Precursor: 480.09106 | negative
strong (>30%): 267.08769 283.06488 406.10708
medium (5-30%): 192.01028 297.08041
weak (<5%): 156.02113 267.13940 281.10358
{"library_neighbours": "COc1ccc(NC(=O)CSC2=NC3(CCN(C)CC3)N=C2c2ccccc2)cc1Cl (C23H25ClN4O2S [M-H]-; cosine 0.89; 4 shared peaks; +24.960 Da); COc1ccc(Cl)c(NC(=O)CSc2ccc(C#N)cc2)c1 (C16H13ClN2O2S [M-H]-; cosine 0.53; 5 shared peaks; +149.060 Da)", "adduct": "[M-H]-", "neutral_mass": "481.0975", "candidate_formulas": "C14H20ClF4N5O7 (-0.8 ppm), C23H20ClN5O3S (+1.7 ppm), C18H26Cl2F4NO3P (+4.1 ppm), C17H20F4N5O3PS (+4.7 ppm); 199 CHNOPSFCl formulas within 5 ppm", "formula": "C23H20ClN5O3S", "groups": "amide; methoxy; thioether; benzene ring; pyrimidine; aryl chloride", "smiles": "COc1ccc(NC(=O)CSc2nc3nccnc3c(=O)n2Cc2ccc(C)cc2)cc1Cl", "name": "N-(3-chloro-4-methoxyphenyl)-2-({3-[(4-methylphenyl)methyl]-4-oxo-3,4-dihydropteridin-2-yl}sulfanyl)acetamide", "instrument": "Orbitrap ID-X", "collision_energy": "NCE 20%"}
